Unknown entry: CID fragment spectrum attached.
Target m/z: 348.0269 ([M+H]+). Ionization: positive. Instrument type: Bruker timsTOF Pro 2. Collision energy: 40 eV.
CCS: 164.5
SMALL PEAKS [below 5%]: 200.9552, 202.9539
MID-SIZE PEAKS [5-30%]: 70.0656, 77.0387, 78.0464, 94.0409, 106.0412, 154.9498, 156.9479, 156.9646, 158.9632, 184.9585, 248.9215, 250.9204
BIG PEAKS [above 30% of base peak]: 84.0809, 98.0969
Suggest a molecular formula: C13H18BrNO3S. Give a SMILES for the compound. COc1ccc(Br)cc1S(=O)(=O)N1CCCC(C)C1.
